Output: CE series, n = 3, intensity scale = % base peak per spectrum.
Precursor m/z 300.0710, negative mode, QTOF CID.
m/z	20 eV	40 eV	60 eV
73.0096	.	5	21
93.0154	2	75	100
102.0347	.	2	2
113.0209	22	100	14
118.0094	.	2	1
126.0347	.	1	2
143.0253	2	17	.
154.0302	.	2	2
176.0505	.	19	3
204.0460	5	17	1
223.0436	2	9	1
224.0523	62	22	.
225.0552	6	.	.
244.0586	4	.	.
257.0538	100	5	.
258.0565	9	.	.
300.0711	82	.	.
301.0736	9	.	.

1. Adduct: [M-H]-
2. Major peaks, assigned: 113.0209 C6H3F2-
3. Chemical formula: C14H9F2N5O
4. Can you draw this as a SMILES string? O=C(Nc1ccccc1-c1nn[nH]n1)c1cc(F)ccc1F
5. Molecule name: 2,5-difluoro-N-[2-(2H-1,2,3,4-tetrazol-5-yl)phenyl]benzamide
